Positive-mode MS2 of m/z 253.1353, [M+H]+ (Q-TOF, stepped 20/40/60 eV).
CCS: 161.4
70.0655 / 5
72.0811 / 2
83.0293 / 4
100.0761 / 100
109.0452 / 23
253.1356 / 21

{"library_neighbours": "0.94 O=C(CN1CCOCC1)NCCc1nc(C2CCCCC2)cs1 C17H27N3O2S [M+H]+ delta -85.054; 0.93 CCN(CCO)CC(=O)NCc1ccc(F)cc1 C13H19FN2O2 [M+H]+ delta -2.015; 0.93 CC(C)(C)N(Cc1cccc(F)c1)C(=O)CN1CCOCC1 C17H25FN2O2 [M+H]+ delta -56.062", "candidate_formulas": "C10H18F2N2O3 (-2.1 ppm), C13H17FN2O2 (+2.4 ppm), C8H18ClFN6 (+5.8 ppm), C13H20N2OS (-6.4 ppm); 12 CHNOPSFCl formulas within 10 ppm", "formula": "C13H17FN2O2", "fragments": "109.0452 C7H6F+, 100.0761 C5H10NO+, 70.0655 C4H8N+", "groups": "amide, tertiary amine, benzene ring, morpholine, aryl fluoride", "smiles": "O=C(CN1CCOCC1)NCc1ccc(F)cc1"}
